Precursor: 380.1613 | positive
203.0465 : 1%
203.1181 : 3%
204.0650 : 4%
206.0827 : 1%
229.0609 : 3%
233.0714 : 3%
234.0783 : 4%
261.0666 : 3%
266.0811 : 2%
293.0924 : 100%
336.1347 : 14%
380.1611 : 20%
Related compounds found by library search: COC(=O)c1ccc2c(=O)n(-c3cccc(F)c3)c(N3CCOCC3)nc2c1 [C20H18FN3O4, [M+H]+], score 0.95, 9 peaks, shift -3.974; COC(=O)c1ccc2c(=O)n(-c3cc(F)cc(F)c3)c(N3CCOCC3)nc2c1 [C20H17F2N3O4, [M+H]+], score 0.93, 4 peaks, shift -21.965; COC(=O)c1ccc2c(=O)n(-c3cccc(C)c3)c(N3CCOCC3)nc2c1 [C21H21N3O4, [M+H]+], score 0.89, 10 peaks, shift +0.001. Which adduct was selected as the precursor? [M+H]+. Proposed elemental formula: C21H21N3O4. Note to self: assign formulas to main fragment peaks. 336.1347 C19H18N3O3+; 293.0924 C17H13N2O3+; 229.0609 C12H9N2O3+. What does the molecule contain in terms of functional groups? ester, methoxy, benzene ring, morpholine, pyrimidine. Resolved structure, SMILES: COC(=O)c1ccc2c(=O)n(-c3ccc(C)cc3)c(N3CCOCC3)nc2c1. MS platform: Bruker timsTOF Pro 2. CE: 40 eV. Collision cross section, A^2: 193.6.
